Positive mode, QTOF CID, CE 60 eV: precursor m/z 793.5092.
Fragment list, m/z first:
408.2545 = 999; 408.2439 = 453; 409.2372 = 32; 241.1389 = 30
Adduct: [2M+Na]+
Neutral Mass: 385.2590
Formula: C20H31N7O
